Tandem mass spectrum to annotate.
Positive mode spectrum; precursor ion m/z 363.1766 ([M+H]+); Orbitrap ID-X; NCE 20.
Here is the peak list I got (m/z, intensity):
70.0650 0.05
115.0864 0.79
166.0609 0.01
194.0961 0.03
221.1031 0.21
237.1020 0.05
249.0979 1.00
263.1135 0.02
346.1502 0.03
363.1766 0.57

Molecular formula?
C16H22N6O4
Inferred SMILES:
O=C1CCC(C(=O)NC(Cc2cnc[nH]2)C(=O)N2CCCC2C(N)=O)N1
What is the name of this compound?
protirelin
